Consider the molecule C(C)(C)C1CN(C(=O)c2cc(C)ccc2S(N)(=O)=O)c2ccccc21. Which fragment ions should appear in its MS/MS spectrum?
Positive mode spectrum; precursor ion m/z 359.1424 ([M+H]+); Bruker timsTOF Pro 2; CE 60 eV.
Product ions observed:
77.0389: 0.20 <C6H5+>, 89.0390: 0.95 <C7H5+>, 90.0465: 0.54 <C7H6+>, 97.0111: 0.22, 105.0343: 0.48 <C7H5O+>, 117.0343: 0.51 <C8H5O+>, 118.0416: 0.41 <C8H6O+>, 123.9981: 0.23 <C6H4OS+>, 125.0062: 0.29 <C6H5OS+>, 134.9905: 0.68 <C7H3OS+>, 151.9936: 1.00 <C7H4O2S+>, 180.9958: 0.32 <C8H5O3S+>
